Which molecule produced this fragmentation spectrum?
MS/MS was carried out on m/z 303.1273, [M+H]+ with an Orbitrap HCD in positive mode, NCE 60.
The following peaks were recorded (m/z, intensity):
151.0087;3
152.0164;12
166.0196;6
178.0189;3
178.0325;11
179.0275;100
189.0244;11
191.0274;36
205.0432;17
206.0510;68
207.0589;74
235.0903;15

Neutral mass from [M+H]+: 303.1273 - 1.0073 = 302.1200 Da.
Formula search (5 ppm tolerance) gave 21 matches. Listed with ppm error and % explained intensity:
C15H18N4OS -0.4 ppm, 99%
C9H17F3N4O4 -0.5 ppm, 93%
C14H20ClFN2O2 +1.0 ppm, 90%
C7H20ClFN8S -1.3 ppm, 93%
Assigning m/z 152.0164 as C7H6NOS+ works for C15H18N4OS; the same peak has no subformula in C9H17F3N4O4.
Formula C15H18N4OS matches the most product ion signal (-0.4 ppm, 9 rings plus double bonds).
Taking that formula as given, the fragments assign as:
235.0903 C12H15N2OS+, loss of C3H4N2
207.0589 C10H11N2OS+, loss of C5H8N2
206.0510 C10H10N2OS+, loss of C5H9N2
205.0432 C10H9N2OS+, loss of C5H10N2
191.0274 C9H7N2OS+, loss of C6H12N2
179.0275 C8H7N2OS+, loss of C7H12N2
152.0164 C7H6NOS+, loss of C8H13N3
Output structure CCOc1cccc2sc(NCCCn3ccnc3)nc12, formula C15H18N4OS.
